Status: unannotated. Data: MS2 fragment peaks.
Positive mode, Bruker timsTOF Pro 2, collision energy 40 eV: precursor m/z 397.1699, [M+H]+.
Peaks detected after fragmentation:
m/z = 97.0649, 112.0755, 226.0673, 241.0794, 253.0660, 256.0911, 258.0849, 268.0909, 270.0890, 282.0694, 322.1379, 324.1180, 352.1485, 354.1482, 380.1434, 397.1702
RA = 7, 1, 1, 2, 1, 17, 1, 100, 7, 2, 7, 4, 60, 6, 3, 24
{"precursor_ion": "C21H25N4O2S+", "fragments": "380.1434 C21H22N3O2S+, 352.1485 C20H22N3OS+, 324.1180 C18H18N3OS+, 322.1379 C19H20N3S+, 268.0909 C15H14N3S+, 256.0911 C14H14N3S+, 97.0649 C6H9O+", "neutral_losses": "H3N (ammonia) to 380.1434; CH3NO (formamide (or NH3 + CO)) to 352.1485", "formula": "C21H24N4O2S", "groups": "amide, aniline nitrogen, benzene ring, thiophene, pyrimidine", "smiles": "Cc1ccc(-c2csc3ncnc(NCC4(C(N)=O)CCOCC4)c23)cc1C"}
